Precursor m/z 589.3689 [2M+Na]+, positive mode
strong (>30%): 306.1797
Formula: C14H25N3O3
Precursor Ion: C28H50N6NaO6+
Fragments: 306.1797 C14H25N3NaO3+
Instrument: Bruker timsTOF Pro 2
Collision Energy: 20 eV
Ccs: 242.1
